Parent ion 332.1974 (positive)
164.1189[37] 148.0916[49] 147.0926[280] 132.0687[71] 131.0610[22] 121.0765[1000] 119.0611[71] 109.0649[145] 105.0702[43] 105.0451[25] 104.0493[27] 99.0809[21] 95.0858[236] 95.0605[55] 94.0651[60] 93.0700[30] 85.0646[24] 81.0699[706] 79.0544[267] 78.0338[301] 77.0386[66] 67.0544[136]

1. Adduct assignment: [M+H]+
2. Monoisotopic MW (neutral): 331.1896
3. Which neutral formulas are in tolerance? C13H28F3N3OS (-1.2 ppm), C18H25N3O3 (+1.6 ppm), C16H22FN7 (-5.9 ppm), C15H29N3O3S (-8.6 ppm), C13H23F2N7O (-9.3 ppm); 23 CHNOPSFCl formulas within 10 ppm
4. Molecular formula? C18H25N3O3
5. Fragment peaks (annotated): 147.0926 C9H11N2+; 121.0765 C7H9N2+; 109.0649 C7H9O+; 95.0858 C7H11+; 81.0699 C6H9+; 79.0544 C6H7+; 78.0338 C5H4N+; 67.0544 C5H7+
6. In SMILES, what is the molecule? O=C(O)CC1(CC(=O)N2CCN(c3ccccn3)CC2)CCCC1
7. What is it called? 2-(1-{2-oxo-2-[4-(pyridin-2-yl)piperazin-1-yl]ethyl}cyclopentyl)acetic acid
8. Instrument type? Bruker timsTOF Pro 2
9. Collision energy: 60 eV
10. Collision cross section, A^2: 174.9
